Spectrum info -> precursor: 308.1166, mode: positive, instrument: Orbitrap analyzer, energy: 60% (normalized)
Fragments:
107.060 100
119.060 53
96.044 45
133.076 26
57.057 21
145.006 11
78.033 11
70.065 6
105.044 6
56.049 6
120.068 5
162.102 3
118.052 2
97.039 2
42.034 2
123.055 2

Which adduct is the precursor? [M+H]+
Precursor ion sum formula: C13H18N5O2S+
m/z 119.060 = C7H7N2+
Formula: C13H17N5O2S
2D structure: CN(C1CN(c2ccccn2)C1)S(=O)(=O)c1cnn(C)c1
